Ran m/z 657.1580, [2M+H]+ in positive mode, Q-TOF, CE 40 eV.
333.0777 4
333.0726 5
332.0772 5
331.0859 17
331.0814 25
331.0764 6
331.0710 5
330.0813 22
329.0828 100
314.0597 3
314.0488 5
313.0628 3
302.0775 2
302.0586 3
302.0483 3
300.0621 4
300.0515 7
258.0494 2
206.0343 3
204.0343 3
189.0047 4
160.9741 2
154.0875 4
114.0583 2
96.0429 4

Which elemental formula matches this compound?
C15H18Cl2N2O2
Formula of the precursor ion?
C30H37Cl4N4O4+
Peak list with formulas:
204.0343 C9H12Cl2N+, 154.0875 C8H12NO2+, 96.0429 C5H6NO+
Functional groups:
amide, lactam, benzene ring, aryl chloride
Any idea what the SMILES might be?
O=C1CCC(C(=O)NCC(C)c2c(Cl)cccc2Cl)CN1
